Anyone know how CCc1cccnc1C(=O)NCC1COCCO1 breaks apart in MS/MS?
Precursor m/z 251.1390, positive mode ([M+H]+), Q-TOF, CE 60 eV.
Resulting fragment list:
106.0662/100 = C7H8N+
78.0347/60 = C5H4N+
77.0398/45 = C6H5+
79.0553/16
80.0502/12 = C5H6N+
104.0503/3 = C7H6N+
CCS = 156.6
